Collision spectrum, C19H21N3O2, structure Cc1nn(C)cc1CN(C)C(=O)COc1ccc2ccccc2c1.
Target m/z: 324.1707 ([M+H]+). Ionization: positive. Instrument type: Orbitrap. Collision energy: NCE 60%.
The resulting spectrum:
strong (>30%): 109.076 [C6H9N2+]
medium (5-30%): 138.102 [C7H12N3+] 129.069 [C10H9+] 110.083 [C6H10N2+] 69.057 [C4H7N+] 68.049 [C4H6N+]
weak (<5%): 166.097 [C8H12N3O+] 157.064 [C11H9O+] 125.070 124.086 [C6H10N3+] 107.060 [C6H7N2+] 97.076 [C5H9N2+] 82.065 80.049 [C5H6N+]
